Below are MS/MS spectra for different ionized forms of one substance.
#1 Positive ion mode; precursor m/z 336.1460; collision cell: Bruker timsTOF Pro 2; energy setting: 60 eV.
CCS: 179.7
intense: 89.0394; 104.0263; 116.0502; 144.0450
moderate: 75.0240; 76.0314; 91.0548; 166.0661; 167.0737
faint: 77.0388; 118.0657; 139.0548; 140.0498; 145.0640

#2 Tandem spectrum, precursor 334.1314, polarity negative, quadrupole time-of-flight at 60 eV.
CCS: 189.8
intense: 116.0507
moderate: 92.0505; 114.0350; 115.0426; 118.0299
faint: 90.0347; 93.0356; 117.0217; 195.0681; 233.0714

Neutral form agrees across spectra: 335.1387 from 336.1460 as [M+H]+; 335.1387 from 334.1314 as [M-H]-.
formula: C18H17N5O2
fragments: from the [M+H]+ precursor, 144.0450 C9H6NO+; 116.0502 C8H6N+; 89.0394 C7H5+; 76.0314 C6H4+; 75.0240 C6H3+
smiles: CCNC(=O)c1cccc(NC(=O)c2ccc(-n3ccnn3)cc2)c1
name: N-[3-(ethylcarbamoyl)phenyl]-4-(1H-1,2,3-triazol-1-yl)benzamide
